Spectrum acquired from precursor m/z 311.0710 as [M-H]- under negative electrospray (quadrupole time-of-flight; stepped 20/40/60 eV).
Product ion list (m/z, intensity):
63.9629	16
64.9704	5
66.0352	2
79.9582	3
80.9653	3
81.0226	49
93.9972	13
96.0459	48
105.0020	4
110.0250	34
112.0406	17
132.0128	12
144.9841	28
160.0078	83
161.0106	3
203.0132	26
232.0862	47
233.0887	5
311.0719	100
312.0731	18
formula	C13H16N2O5S
smiles	CNS(=O)(=O)c1ccc(C(=O)NC(C)Cc2ccco2)o1
name	N-[1-(furan-2-yl)propan-2-yl]-5-(methylsulfamoyl)furan-2-carboxamide
